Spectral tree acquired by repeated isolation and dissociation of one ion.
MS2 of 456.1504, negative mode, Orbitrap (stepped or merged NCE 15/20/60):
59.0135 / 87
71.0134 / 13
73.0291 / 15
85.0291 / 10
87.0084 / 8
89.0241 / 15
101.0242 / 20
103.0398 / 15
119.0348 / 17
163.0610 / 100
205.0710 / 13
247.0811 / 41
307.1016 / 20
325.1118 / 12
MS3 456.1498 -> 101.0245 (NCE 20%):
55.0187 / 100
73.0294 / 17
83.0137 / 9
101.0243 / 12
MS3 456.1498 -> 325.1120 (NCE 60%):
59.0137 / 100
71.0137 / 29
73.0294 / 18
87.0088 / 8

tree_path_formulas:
C20H26NO11- -(C16H21NO8)-> C4H5O3-
C20H26NO11- -(C8H5NO)-> C12H21O10-
1. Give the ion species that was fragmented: [M-H]-
2. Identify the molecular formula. C20H27NO11
3. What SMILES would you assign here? c1cc(O)ccc1C(C#N)OC1OC(CO)C(O)C(O)C1OC1OC(C)C(O)C(O)C1O
